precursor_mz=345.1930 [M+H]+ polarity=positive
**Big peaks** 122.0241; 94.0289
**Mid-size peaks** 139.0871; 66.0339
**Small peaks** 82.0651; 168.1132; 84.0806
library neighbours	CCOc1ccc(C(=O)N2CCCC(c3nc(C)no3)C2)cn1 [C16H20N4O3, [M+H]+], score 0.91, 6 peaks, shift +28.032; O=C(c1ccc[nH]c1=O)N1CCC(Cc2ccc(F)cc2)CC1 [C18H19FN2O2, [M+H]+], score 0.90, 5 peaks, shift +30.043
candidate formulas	C18H24N4O3 (+2.6 ppm), C16H26F2N4S (+3.2 ppm), C12H26F2N4O5 (-4.1 ppm), C13H30FN2O5P (-5.6 ppm), C15H26ClFN6 (-10.0 ppm); 42 CHNOPSFCl formulas within 10 ppm
formula	C18H24N4O3
fragments	139.0871 C7H11N2O+, 122.0241 C6H4NO2+, 94.0289 C5H4NO+, 82.0651 C5H8N+, 66.0339 C4H4N+
smiles	Cc1noc(C2CCCN(C(=O)c3ccc(OCC(C)C)nc3)C2)n1
name	5-[3-(3-methyl-1,2,4-oxadiazol-5-yl)piperidine-1-carbonyl]-2-(2-methylpropoxy)pyridine
instrument	Bruker timsTOF Pro 2
collision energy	60 eV
ccs	187.6
